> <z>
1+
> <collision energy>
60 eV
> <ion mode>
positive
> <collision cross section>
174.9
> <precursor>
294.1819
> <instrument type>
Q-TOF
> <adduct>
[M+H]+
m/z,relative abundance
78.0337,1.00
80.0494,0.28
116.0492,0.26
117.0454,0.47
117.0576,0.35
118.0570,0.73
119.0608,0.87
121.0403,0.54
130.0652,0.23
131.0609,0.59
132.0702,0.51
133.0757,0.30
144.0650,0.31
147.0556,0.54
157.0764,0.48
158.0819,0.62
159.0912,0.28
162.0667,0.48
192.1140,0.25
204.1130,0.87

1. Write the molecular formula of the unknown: C15H23N3O3
2. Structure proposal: CCCNC(=O)c1ccc(N2CC(OC)CC2CO)nc1
